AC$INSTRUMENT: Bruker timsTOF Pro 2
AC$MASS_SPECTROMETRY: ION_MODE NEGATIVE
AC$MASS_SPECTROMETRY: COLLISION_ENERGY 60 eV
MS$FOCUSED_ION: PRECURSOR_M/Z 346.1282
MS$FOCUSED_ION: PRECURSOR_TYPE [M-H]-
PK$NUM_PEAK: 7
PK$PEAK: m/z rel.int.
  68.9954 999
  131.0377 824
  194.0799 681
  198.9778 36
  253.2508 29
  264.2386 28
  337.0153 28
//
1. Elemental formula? C16H20F3NO4
2. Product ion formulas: 194.0799 C8H11F3NO-, 131.0377 C8H5NO-, 68.9954 CF3-
3. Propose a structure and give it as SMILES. COc1cccc(C(C(=O)O)N2CCC(OC)(C(F)(F)F)CC2)c1
4. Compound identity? 2-[4-methoxy-4-(trifluoromethyl)piperidin-1-yl]-2-(3-methoxyphenyl)acetic acid
